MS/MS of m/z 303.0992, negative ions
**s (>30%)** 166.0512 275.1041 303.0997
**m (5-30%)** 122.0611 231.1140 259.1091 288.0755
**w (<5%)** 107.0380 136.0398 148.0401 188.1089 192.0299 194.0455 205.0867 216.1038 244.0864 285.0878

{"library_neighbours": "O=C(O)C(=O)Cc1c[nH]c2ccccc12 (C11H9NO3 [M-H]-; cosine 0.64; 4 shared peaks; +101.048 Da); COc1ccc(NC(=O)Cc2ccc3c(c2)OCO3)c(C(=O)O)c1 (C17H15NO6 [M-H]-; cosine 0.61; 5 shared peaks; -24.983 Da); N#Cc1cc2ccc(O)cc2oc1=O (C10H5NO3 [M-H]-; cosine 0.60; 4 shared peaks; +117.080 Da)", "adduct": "[M-H]-", "formula": "C15H16N2O5", "fragments": "288.0755 C14H12N2O5-; 275.1041 C14H15N2O4-; 259.1091 C14H15N2O3-; 231.1140 C13H15N2O2-; 192.0299 C9H6NO4-; 166.0512 C8H8NO3-; 122.0611 C7H8NO-", "rdbe": "9", "groups": "carboxylic acid, amide, methoxy, benzene ring", "smiles": "COc1cc(NC(=O)c2ncoc2C(C)C)ccc1C(=O)O", "name": "2-methoxy-4-[5-(propan-2-yl)-1,3-oxazole-4-amido]benzoic acid", "instrument": "Bruker timsTOF Pro 2", "collision_energy": "20 eV", "ccs": "174.6"}
